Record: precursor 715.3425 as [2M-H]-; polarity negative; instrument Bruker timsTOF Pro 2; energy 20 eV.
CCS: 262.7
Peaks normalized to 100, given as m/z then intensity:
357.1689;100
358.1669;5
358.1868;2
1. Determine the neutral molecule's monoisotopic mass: 358.1753
2. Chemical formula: C17H22N6O3
3. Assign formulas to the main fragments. 357.1689 C17H21N6O3-
